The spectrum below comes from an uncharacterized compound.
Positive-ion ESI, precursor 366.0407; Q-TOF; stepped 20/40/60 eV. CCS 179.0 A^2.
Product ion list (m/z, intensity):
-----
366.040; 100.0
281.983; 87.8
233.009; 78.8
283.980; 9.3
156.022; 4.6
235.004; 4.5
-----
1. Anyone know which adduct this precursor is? [M+Na]+
2. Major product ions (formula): 281.983 C10H7F2NNaOS2+
3. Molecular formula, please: C15H15F2NO2S2
4. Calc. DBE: 8
5. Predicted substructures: benzene ring, thiazole, aryl fluoride
6. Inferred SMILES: O=S(Cc1nc(-c2c(F)cccc2F)cs1)C1CCOCC1
